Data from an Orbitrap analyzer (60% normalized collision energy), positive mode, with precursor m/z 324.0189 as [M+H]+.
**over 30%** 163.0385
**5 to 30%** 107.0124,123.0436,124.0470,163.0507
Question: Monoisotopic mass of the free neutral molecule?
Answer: 323.0116
Question: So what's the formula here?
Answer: C15H11Cl2NO3
Question: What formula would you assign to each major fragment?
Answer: 163.0385 C9H7O3+, 123.0436 C7H7O2+, 107.0124 C6H3O2+
Question: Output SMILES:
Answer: O=C(Nc1cc(Cl)cc(Cl)c1)c1ccc2c(c1)OCCO2
